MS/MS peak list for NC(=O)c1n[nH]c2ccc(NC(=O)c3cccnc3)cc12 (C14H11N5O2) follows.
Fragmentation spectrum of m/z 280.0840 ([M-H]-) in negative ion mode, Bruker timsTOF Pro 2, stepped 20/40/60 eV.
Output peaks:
78.0353  0.045
103.0438  0.033
131.0494  0.074
158.0366  0.186
207.0577  0.055
209.0712  0.059
237.0781  1.000
280.0839  0.771
CCS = 172.1
